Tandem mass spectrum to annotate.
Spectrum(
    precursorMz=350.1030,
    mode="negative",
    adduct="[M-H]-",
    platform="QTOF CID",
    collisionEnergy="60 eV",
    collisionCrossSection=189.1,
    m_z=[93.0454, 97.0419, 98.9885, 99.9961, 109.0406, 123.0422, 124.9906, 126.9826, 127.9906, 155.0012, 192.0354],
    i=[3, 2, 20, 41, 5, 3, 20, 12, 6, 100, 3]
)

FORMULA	C15H18ClN5O3
NAME	4-[1-(4-chloro-1H-pyrrole-2-carbonyl)azetidin-3-yl]-3-(3-methyl-1,2,4-oxadiazol-5-yl)morpholine
SMILES	Cc1noc(C2COCCN2C2CN(C(=O)c3cc(Cl)c[nH]3)C2)n1
